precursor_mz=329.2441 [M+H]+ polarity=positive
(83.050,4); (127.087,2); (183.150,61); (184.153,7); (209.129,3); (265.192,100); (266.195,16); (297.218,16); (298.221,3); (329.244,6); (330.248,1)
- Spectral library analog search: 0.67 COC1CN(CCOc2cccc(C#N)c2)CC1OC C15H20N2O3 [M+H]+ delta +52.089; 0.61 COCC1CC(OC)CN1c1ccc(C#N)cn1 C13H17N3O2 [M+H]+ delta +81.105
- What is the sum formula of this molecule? C17H32N2O4
- Any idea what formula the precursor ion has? C17H33N2O4+
- Which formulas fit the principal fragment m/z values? 297.218 C16H29N2O3+; 265.192 C15H25N2O2+; 183.150 C10H19N2O+
- Which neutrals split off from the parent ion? CH4O (methanol) to 297.218
- Proposed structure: COC(C)(C)CC(=O)N1CCCN(C(=O)CC(C)(C)OC)CC1
- Instrument: Bruker timsTOF Pro 2
- Which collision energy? 20 eV
- Collision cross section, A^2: 176.7
